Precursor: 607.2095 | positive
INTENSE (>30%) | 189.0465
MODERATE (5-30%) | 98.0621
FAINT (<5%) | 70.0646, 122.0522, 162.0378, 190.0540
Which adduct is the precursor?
[2M+H]+
Formula:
C15H14FN3O3
Identify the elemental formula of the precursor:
C30H29F2N6O6+
Annotated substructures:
ester; lactam; benzene ring; pyrazole; aryl fluoride
Structure, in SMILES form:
O=C1CCC(COC(=O)c2c[nH]nc2-c2ccc(F)cc2)N1
Instrument:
Bruker timsTOF Pro 2
Which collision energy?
60 eV
CCS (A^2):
223.8
